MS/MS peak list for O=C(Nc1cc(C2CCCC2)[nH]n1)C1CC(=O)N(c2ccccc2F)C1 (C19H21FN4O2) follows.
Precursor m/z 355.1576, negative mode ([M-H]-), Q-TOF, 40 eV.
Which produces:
[110.041, 0.07]
[150.104, 0.25]
[176.083, 0.23]
[186.103, 0.05]
[188.119, 0.28]
[204.115, 0.48]
[232.109, 1.00]
[244.108, 0.10]
CCS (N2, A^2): 196.3
